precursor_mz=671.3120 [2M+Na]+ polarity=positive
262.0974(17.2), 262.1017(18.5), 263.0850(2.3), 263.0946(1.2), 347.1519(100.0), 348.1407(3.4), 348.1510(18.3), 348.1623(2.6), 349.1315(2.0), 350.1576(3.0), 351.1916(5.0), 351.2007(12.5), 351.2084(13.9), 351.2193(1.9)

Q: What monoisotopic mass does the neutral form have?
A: 324.1620
Q: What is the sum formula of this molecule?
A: C15H24N4O2S
Q: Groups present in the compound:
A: amide, urea, pyrrolidine, thiazole
Q: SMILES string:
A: CC(C)NC(=O)N1CCCC1C(=O)Nc1ncc(C(C)C)s1
Q: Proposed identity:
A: (2S)-N1-(propan-2-yl)-N2-[5-(propan-2-yl)-1,3-thiazol-2-yl]pyrrolidine-1,2-dicarboxamide
Q: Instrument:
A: Bruker timsTOF Pro 2
Q: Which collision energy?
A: 40 eV
Q: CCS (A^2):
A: 266.5
